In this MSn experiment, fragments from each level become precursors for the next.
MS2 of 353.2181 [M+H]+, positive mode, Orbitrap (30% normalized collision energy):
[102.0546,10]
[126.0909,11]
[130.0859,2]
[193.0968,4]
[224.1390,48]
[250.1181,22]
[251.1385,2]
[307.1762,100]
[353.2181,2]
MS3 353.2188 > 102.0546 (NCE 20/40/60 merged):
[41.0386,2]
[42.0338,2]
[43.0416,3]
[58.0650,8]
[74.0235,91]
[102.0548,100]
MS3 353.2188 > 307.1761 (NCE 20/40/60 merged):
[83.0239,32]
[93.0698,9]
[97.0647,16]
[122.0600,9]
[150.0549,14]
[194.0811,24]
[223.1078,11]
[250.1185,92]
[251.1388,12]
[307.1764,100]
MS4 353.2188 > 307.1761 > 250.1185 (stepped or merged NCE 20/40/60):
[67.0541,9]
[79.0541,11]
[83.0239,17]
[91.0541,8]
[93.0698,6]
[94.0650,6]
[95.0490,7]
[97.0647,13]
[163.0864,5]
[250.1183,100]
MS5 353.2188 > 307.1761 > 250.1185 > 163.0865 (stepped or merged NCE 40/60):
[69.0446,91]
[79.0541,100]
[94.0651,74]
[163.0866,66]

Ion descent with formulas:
C17H29N4O4+ -(C13H21N3O2)-> C4H8NO2+
C17H29N4O4+ -(C2H6O)-> C15H23N4O3+ -(C3H7N)-> C12H16N3O3+ -(C3H5NO2)-> C9H11N2O+
Chemical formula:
C17H28N4O4
Class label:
Organoheterocyclic compounds > Pyrrolidines
What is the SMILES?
CCOCCCNC(=O)N1CC(c2nc(C)no2)C2(CCOCC2)C1
